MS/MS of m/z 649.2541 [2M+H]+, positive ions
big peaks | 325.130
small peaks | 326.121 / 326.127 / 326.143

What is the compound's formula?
C17H16N4O3
Which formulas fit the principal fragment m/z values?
325.130 C17H17N4O3+
Instrument:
Bruker timsTOF Pro 2
Which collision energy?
20 eV
CCS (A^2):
236.9
